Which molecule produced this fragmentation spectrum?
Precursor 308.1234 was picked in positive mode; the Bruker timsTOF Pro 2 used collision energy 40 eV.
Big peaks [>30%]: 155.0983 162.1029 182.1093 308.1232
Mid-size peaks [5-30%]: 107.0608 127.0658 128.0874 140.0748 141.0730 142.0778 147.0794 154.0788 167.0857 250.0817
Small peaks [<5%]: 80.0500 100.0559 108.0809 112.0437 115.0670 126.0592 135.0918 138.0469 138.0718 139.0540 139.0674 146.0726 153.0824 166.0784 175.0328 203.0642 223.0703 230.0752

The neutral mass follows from [M+H]+ as 308.1234 - 1.0073 = 307.1161 Da.
formula_candidates=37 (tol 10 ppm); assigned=C15H18FN3OS; error=+2.2 ppm; rdbe=8
MS2 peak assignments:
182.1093 C9H13FN3+, loss of C6H6OS
162.1029 C9H12N3+, loss of C6H7FOS
154.0788 C7H9FN3+, loss of C8H10OS
142.0778 C6H9FN3+, loss of C9H10OS
127.0658 C6H8FN2+, loss of C9H11NOS
Annotation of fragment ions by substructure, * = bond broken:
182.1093 *C(C)CN(*)c1ncnc(CC)c1F
142.0778 *N(*)c1ncnc(CC)c1F
127.0658 *c1ncnc(CC)c1F
Spectrum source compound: CCc1ncnc(N2CC(C)OC(c3ccsc3)C2)c1F, C15H18FN3OS.
